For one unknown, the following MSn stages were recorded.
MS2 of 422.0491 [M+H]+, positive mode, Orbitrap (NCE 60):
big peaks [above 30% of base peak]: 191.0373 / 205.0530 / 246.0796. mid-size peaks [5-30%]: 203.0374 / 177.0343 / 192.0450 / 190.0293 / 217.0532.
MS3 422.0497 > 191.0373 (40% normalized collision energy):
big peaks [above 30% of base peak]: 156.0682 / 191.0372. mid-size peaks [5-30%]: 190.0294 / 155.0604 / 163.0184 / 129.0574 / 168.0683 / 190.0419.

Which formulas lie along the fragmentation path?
C19H18Cl2N3O2S+ -(C9H10ClNO2S)-> C10H8ClN2+
formula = C19H17Cl2N3O2S
class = Piperazines
smiles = c12cc(Cl)ccc1c(N1CCN(S(=O)(=O)c3ccc(Cl)cc3)CC1)ccn2
